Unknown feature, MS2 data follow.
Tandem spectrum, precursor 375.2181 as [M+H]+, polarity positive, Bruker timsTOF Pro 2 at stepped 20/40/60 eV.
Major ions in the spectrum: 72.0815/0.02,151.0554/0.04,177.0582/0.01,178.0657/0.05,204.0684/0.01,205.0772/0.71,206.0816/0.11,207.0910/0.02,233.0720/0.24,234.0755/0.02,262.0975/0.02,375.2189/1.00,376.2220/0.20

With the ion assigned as [M+H]+, the free molecule has mass 375.2181 - 1.0073 = 374.2108.
Candidate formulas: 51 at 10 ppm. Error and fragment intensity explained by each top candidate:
C23H26N4O +0.4 ppm, 76%
C12H31FN6O4S -0.9 ppm, 72%
C13H24F2N10O +1.5 ppm, 72%
C10H25F3N10O2 -1.6 ppm, 51%
Consensus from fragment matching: C23H26N4O (+0.4 ppm error, RDBE 13).
Fragment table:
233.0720 C15H9N2O+, loss of C8H18N2
205.0772 C14H9N2+, loss of C9H18N2O
Substructure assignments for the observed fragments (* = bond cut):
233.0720 *C(=O)c1cc(-c2ccncc2)nc2ccccc12
205.0772 *c1cc(-c2ccncc2)nc2ccccc12
ID: CCN(C)CC1CCN(C(=O)c2cc(-c3ccncc3)nc3ccccc23)C1  FORMULA: C23H26N4O
